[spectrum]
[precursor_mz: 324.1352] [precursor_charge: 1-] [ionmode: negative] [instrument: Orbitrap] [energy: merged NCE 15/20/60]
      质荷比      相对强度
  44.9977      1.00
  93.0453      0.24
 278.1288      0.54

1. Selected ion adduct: [M+HCOO]-
2. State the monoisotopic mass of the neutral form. 279.1372
3. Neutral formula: C17H17N3O
4. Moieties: ketone, benzene ring, indole, imidazole
5. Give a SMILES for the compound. Cn1cc(C(=O)C2CCc3nc[nH]c3C2)c2ccccc21
6. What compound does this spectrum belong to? Ramosetron
